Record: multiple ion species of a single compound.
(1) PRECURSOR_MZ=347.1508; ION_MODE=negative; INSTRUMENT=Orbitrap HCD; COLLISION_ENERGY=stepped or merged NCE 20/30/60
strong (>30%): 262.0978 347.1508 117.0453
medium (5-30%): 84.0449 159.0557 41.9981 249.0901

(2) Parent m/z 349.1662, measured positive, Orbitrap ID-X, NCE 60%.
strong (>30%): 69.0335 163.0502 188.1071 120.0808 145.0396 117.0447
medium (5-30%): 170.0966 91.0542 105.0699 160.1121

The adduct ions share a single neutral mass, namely 348.1581 from 347.1508 as [M-H]-; 348.1589 from 349.1662 as [M+H]+.
- What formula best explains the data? C20H20N4O2
- Which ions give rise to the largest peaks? from the [M-H]- precursor, 262.0978 C16H12N3O-; 159.0557 C9H7N2O-; 117.0453 C7H5N2-; 84.0449 C4H6NO-; 41.9981 CNO-
- Elucidated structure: O=C(NC(CN1CCCC1=O)c1ccccc1)c1cccc2cn[nH]c12
